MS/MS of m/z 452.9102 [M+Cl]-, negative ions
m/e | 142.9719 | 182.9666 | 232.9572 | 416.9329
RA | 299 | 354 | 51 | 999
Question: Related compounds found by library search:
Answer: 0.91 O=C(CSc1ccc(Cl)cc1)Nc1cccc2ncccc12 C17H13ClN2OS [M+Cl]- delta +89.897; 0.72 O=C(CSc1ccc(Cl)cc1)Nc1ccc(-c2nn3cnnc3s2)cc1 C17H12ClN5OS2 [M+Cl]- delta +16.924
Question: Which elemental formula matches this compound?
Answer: C14H12ClIN2OS
Question: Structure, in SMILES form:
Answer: Cc1cc(I)cnc1NC(=O)CSc1ccc(Cl)cc1
Question: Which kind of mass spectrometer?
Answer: Orbitrap ID-X
Question: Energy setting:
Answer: NCE 20%
